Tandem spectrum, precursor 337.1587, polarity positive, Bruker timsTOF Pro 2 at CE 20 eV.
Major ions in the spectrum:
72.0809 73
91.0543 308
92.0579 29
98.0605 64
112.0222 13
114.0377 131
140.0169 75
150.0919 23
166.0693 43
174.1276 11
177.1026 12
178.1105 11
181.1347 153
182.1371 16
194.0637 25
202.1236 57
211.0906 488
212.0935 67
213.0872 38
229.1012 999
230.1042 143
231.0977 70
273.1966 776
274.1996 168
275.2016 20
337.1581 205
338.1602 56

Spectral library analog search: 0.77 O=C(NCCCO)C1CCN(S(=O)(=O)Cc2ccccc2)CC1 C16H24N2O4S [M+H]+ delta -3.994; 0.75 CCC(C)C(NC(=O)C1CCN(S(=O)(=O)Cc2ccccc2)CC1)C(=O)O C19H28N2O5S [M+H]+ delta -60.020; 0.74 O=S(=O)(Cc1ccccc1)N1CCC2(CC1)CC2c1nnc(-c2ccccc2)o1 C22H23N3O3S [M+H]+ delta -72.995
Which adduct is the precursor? [M+H]+
Molecular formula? C17H24N2O3S
What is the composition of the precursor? C17H25N2O3S+
In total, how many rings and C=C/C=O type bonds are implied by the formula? 7
Annotated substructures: amide; sulfonamide; benzene ring; piperidine; pyrrolidine
Predicted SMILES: O=C(C1CCCN(S(=O)(=O)Cc2ccccc2)C1)N1CCCC1
